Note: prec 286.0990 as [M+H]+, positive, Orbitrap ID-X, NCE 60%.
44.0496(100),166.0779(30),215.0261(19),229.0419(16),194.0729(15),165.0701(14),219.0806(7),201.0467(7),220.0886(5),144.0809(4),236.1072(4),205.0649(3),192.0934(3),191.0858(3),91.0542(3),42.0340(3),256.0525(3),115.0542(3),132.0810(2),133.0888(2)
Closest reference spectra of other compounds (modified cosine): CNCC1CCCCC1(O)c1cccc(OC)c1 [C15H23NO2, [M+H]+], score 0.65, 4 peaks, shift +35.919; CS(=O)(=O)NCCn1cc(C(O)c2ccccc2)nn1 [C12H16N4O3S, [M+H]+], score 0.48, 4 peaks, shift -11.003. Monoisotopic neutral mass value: 285.0920. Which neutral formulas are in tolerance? C7H14ClF2N7O (+0.3 ppm), C17H16ClNO (-1.1 ppm), C10H13ClFN7 (+4.3 ppm); 15 CHNOPSFCl formulas within 5 ppm. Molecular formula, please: C17H16ClNO. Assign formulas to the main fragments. 229.0419 C14H10ClO+, 215.0261 C13H8ClO+, 194.0729 C11H13ClN+, 166.0779 C13H10+, 44.0496 C2H6N+. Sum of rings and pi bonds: 10. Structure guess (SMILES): CN1CC2c3ccccc3Oc3ccc(Cl)cc3C2C1. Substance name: Asenapine.
